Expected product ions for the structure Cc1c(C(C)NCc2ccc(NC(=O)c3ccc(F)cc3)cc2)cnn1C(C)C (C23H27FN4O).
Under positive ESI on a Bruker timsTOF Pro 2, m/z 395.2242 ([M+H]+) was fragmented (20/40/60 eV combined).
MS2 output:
395.2250 100 C23H28FN4O+
228.0825 11 C14H11FNO+
151.1237 14
125.1079 2 C7H13N2+
123.0244 45 C7H4FO+
111.0917 4 C6H11N2+
109.0763 68 C6H9N2+
107.0495 2 C7H7O+
106.0651 7 C7H8N+
95.0295 4 C6H4F+
83.0604 9 C4H7N2+
Collision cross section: 192.1
